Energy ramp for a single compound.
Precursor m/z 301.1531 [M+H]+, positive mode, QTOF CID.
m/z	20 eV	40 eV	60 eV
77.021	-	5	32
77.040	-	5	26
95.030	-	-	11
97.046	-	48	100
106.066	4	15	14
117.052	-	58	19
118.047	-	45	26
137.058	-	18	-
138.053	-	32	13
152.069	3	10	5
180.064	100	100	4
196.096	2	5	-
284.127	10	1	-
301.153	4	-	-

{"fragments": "180.064 C7H9F3NO+; 152.069 C6H9F3N+; 138.053 C5H7F3N+; 137.058 C6H8F3+; 118.047 C5H6F2N+; 117.052 C6H7F2+; 77.021 C3H3F2+", "formula": "C15H19F3N2O", "smiles": "NC(CC(=O)N1CCC(C(F)(F)F)CC1)c1ccccc1"}
